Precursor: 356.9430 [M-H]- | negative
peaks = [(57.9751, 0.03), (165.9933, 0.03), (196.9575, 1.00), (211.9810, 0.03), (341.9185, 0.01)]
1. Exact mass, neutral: 357.9501
2. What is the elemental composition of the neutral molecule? C14H9Cl3N2OS
3. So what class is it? Ethers
4. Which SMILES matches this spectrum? CSc1nc2cc(Oc3cccc(Cl)c3Cl)c(Cl)cc2[nH]1
5. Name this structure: Triclabendazole
6. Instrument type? Orbitrap ID-X
7. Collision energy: NCE 60
